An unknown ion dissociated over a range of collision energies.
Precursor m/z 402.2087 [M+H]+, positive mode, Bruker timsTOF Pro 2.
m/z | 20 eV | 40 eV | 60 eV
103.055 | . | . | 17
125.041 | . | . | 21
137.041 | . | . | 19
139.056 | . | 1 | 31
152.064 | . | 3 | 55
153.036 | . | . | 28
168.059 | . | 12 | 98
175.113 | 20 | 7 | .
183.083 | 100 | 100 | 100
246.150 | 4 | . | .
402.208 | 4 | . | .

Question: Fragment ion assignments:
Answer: 183.083 C10H12FO2+, 168.059 C9H9FO2+, 153.036 C8H6FO2+, 152.064 C9H9FO+, 139.056 C8H8FO+, 137.041 C8H6FO+, 125.041 C7H6FO+
Question: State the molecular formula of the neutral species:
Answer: C23H28FNO4
Question: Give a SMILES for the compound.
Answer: COc1cc(F)c(C(C)NC(=O)C2(c3ccc(C)cc3)CCOCC2)cc1OC
Question: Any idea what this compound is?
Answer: N-[1-(2-fluoro-4,5-dimethoxyphenyl)ethyl]-4-(4-methylphenyl)oxane-4-carboxamide
